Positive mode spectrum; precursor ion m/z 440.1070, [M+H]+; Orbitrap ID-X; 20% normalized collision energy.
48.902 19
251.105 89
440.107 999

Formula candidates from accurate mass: C22H18FN3O4S (-1.1 ppm), C17H21F4N3O2S2 (-3.2 ppm), C19H18N7O2PS (+3.9 ppm), C10H21F3N7O5PS (-4.0 ppm); 137 CHNOPSFCl formulas within 5 ppm
From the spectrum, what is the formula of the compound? C22H18FN3O4S
Which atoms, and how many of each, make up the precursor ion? C22H19FN3O4S+
Predicted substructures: methoxy, aniline nitrogen, sulfonamide, benzene ring, pyrimidine, aryl fluoride
Proposed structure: COc1ccc(S(=O)(=O)Nc2ccc(-n3c(C)nc4ccccc4c3=O)cc2)cc1F
